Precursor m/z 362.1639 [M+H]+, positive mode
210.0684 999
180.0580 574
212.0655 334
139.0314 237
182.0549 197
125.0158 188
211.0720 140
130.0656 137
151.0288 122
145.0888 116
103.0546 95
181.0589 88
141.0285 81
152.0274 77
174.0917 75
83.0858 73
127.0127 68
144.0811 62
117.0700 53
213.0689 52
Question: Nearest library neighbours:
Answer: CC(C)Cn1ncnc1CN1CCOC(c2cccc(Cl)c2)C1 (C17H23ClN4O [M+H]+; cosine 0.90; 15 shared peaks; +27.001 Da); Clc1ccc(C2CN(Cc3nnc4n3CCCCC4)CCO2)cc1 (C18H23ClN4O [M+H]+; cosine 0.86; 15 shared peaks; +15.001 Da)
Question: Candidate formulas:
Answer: C16H25ClFN3O3 (-0.6 ppm), C14H21F2N5O4 (+1.3 ppm), C12H23F4N5OS (+1.9 ppm), C19H24ClN3O2 (+2.5 ppm), C17H20F5N3 (-3.1 ppm); 68 CHNOPSFCl formulas within 10 ppm
Question: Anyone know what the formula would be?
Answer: C19H24ClN3O2
Question: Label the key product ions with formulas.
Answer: 210.0684 C11H13ClNO+, 180.0580 C10H11ClN+, 152.0274 C8H7ClN+, 145.0888 C10H11N+, 139.0314 C8H8Cl+, 130.0656 C9H8N+, 125.0158 C7H6Cl+, 103.0546 C8H7+
Question: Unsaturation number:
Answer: 9
Question: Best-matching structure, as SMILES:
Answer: Clc1ccc(C2CN(Cc3noc(C4CCCCC4)n3)CCO2)cc1
Question: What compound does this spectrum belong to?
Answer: 2-(4-chlorophenyl)-4-[(5-cyclohexyl-1,2,4-oxadiazol-3-yl)methyl]morpholine
Question: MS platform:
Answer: Bruker timsTOF Pro 2
Question: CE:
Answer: 40 eV
Question: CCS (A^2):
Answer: 197.0
